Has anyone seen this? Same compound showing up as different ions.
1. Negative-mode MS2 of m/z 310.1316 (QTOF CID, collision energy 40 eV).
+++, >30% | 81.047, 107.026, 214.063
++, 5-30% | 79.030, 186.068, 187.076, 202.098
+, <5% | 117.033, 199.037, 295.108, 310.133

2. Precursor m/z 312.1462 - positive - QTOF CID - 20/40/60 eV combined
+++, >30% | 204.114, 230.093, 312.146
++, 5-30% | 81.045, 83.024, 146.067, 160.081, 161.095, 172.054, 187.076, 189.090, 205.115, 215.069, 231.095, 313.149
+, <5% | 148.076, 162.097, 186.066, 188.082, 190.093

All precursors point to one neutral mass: 311.1389 from 310.1316 as [M-H]-; 311.1389 from 312.1462 as [M+H]+.
- Formula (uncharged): C16H17N5O2
- Assign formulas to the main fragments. from the [M-H]- precursor, 214.063 C11H8N3O2-, 202.098 C11H12N3O-, 107.026 C5H3N2O-, 81.047 C4H5N2-, 79.030 C4H3N2-
- Connectivity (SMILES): COc1cccc(-c2cc(NC(=O)Cc3ccn[nH]3)n(C)n2)c1
